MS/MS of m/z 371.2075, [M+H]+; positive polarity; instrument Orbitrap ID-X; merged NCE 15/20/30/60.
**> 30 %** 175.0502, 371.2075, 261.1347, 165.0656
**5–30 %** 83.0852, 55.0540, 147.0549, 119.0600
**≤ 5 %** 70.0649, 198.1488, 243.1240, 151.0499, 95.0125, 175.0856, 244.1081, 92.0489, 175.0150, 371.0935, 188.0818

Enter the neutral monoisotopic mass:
370.2005
What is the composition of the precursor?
C20H27N4O3+
Product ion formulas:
261.1347 C13H17N4O2+, 175.0502 C9H7N2O2+, 165.0656 C8H9N2O2+
Ion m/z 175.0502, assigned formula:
C9H7N2O2+
Neutral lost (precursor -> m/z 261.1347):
C7H10O
Any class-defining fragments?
70.0649 = pyrrolinium (proline/pyrrolidine immonium)
Which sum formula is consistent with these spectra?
C20H26N4O3
Calculate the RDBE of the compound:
10
Substructures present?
amide, benzene ring, pyrrolidine, imidazole
Structure, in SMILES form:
Cn1c(=O)[nH]c2ccc(C(=O)NC3CCN(C(=O)C4CCCCC4)C3)cc21
